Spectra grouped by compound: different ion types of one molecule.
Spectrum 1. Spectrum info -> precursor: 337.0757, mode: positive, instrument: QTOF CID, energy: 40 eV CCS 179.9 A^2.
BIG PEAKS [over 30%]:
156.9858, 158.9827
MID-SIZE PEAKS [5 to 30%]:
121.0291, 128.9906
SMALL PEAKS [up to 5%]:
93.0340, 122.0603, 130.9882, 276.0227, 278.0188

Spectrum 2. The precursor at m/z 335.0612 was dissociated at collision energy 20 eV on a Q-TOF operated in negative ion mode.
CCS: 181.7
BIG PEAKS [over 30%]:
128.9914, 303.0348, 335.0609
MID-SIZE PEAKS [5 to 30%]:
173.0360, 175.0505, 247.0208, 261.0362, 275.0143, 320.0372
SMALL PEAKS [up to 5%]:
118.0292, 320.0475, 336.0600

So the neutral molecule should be 336.0684 from 337.0757 as [M+H]+, 336.0685 from 335.0612 as [M-H]-.
formula: C16H14ClFN2O3
fragments: from the [M+H]+ precursor, 276.0227 C14H8ClFNO2+, 156.9858 C7H3ClFO+, 128.9906 C6H3ClF+
smiles: CON(C)C(=O)c1ccc(NC(=O)c2cc(Cl)ccc2F)cc1
name: 5-chloro-2-fluoro-N-{4-[methoxy(methyl)carbamoyl]phenyl}benzamide
